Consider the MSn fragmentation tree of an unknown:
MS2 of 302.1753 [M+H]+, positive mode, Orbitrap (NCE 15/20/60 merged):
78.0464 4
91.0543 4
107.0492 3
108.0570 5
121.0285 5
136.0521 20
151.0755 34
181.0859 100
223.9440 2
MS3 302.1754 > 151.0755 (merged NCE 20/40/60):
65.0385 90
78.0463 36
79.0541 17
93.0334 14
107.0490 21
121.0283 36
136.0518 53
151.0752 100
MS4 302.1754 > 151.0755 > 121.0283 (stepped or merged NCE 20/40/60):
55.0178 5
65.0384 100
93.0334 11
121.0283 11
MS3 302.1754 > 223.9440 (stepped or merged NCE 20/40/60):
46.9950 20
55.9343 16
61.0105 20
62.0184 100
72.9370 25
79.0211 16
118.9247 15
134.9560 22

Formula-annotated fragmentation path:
C18H24NO3+ -(C9H13NO)-> C9H11O2+ -(C2H6)-> C7H5O2+
1. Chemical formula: C18H23NO3
2. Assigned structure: COc1cc(OC)c(OC)cc1CNC(C)c1ccccc1
3. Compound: 1-phenyl-N-(2,4,5-trimethoxybenzyl)ethanamine
